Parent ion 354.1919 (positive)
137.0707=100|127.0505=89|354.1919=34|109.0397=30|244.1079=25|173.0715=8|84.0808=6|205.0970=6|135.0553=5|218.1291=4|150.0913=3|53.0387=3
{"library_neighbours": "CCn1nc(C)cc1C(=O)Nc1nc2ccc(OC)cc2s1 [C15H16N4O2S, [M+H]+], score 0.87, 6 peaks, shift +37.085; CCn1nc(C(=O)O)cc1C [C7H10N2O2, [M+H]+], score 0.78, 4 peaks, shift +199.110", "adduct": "[M+H]+", "neutral_mass": "353.1852", "formula": "C19H23N5O2", "precursor_ion": "C19H24N5O2+", "fragments": "244.1079 C13H14N3O2+; 137.0707 C7H9N2O+; 109.0397 C5H5N2O+", "diagnostic_ions": "84.0808 = tetrahydropyridinium (piperidine type)", "groups": "amide; benzene ring; piperidine; imidazole; pyrazole", "smiles": "CCn1nc(C)cc1C(=O)N1CCC(n2c(=O)[nH]c3ccccc32)CC1", "instrument": "Orbitrap ID-X", "collision_energy": "NCE 20/30/60 merged"}
